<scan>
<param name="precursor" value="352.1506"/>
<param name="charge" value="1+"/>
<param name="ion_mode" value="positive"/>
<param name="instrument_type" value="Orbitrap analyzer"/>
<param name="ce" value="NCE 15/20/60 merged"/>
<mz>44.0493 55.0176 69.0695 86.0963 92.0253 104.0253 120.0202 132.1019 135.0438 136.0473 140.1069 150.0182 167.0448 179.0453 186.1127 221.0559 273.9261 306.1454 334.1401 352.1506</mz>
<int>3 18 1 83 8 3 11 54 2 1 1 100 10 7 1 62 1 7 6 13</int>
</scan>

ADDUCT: [M+H]+
FORMULA: C16H21N3O6
PRECURSOR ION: C16H22N3O6+
FRAGMENTS: 221.0559 C10H9N2O4+; 150.0182 C7H4NO3+; 86.0963 C5H12N+
SMILES: CC(C)CC(NC(=O)CCNC(=O)c1ccc([N+](=O)[O-])cc1)C(=O)O
